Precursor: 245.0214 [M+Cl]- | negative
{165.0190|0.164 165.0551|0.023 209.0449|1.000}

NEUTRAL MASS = 210.0528
FORMULA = C10H10O5
NP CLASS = Shikimates and Phenylpropanoids > Coumarins
GROUPS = lactone, phenol, alcohol, benzene ring
SMILES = CC1OC(=O)c2c(O)ccc(O)c2C1O
INSTRUMENT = Orbitrap ID-X
COLLISION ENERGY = 15% (normalized)
